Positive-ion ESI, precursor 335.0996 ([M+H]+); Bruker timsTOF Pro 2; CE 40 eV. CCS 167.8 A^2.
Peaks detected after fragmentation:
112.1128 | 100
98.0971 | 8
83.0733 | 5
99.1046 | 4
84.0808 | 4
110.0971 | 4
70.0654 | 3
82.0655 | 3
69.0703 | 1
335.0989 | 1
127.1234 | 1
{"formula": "C14H20ClFN2O2S", "smiles": "CN1CCC(CN(C)S(=O)(=O)c2ccc(F)cc2Cl)CC1", "name": "2-chloro-4-fluoro-N-methyl-N-[(1-methylpiperidin-4-yl)methyl]benzene-1-sulfonamide"}
